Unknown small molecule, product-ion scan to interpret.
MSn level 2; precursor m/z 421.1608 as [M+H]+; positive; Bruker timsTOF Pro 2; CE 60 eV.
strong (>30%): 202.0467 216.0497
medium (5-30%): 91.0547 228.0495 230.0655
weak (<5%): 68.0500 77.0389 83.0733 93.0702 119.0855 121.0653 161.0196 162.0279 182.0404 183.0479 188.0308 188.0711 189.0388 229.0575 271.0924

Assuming [M+H]+, what neutral mass results? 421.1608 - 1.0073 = 420.1535 Da.
183 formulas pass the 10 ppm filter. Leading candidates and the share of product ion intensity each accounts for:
C15H21N10O3P -0.1 ppm, 100%
C20H24N2O8 +0.6 ppm, 100%
C19H19F3N6O2 +3.2 ppm, 100%
No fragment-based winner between C19H19F3N6O2 and C20H24N2O8; C19H19F3N6O2 is assigned (+3.2 ppm, RDBE 12).
Fragments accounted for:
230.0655 C8H7F3N5+, loss of C11H13NO2
228.0495 C8H5F3N5+, loss of C11H15NO2
216.0497 C7H5F3N5+, loss of C12H15NO2
121.0653 C8H9O+, loss of C11H11F3N6O
91.0547 C7H7+, loss of C12H13F3N6O2
Cleavage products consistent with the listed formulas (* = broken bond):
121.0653 *COc1ccc(C)cc1
91.0547 *c1ccc(C)cc1
With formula C19H19F3N6O2, the structure that explains the spectrum is Cc1ccc(OCC(=O)N2CCN(c3cc(C(F)(F)F)nc4ncnn34)CC2)cc1.
